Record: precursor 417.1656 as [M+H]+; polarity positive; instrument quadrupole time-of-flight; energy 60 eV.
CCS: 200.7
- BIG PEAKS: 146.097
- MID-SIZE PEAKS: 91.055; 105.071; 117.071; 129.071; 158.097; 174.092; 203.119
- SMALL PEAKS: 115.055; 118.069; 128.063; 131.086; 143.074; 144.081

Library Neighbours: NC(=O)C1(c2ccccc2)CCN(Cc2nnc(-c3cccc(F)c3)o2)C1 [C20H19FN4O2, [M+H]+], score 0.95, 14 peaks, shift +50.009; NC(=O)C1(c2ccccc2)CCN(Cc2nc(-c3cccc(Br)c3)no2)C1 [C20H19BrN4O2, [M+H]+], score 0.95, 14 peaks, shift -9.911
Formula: C20H19F3N6O
Groups: amide; tertiary amine; benzene ring; pyrrolidine; trifluoromethyl
Smiles: NC(=O)C1(c2ccccc2)CCN(Cc2nnnn2-c2ccc(C(F)(F)F)cc2)C1
